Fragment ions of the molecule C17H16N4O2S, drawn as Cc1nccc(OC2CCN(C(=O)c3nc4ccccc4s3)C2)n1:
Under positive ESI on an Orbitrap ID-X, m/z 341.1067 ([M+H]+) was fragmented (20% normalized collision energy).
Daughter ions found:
[111.0552 46]
[180.0114 16]
[231.0588 100]
[341.1065 9]
